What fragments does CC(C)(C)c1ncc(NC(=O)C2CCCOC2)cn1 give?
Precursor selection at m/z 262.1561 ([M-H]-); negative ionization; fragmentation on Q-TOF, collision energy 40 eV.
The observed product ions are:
**large** 150.104,246.125,262.158
**medium** 99.046,134.073,135.081
**small** 162.066,204.114
Ion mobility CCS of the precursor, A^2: 171.9
